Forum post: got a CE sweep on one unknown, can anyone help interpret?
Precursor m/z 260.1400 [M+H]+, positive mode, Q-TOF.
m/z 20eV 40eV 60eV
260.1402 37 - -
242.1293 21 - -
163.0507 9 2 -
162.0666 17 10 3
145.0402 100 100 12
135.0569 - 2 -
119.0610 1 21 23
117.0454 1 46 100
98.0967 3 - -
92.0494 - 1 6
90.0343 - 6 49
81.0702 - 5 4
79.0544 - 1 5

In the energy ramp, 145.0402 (C8H5N2O+) starts as the base peak and 117.0454 (C7H5N2+) ends as it.
1. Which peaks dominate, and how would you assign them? 242.1293 C14H16N3O+, 162.0666 C8H8N3O+, 145.0402 C8H5N2O+, 119.0610 C7H7N2+, 117.0454 C7H5N2+, 90.0343 C6H4N+
2. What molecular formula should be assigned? C14H17N3O2
3. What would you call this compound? N-(3-hydroxycyclohexyl)-1H-1,3-benzodiazole-5-carboxamide
4. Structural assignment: O=C(NC1CCCC(O)C1)c1ccc2[nH]cnc2c1
